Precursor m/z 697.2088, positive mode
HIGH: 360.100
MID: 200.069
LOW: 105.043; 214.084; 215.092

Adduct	[2M+Na]+
Neutral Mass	337.1096
Formula	C15H19N3O4S
Smiles	CCOC(=O)c1ccccc1N(CC)S(=O)(=O)c1cn(C)cn1
Name	ethyl 2-(N-ethyl-1-methyl-1H-imidazole-4-sulfonamido)benzoate
Instrument	Bruker timsTOF Pro 2
Collision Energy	stepped 20/40/60 eV
Ccs	247.2
